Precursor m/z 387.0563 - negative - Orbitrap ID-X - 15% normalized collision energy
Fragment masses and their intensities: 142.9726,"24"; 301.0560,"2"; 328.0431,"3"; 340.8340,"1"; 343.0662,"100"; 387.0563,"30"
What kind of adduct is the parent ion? [M-H]-
What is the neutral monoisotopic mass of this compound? 388.0648
Q: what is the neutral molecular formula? C19H17ClN2O3S
What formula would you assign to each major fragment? 343.0662 C18H16ClN2OS-; 328.0431 C17H13ClN2OS-; 142.9726 C6H4ClS-
To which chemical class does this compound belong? Organoheterocyclic compounds > Indoles and derivatives > Indolyl carboxylic acids and derivatives
SMILES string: CC(=O)Nc1cccc2c1c(Sc1ccc(Cl)cc1)c(C)n2CC(=O)O
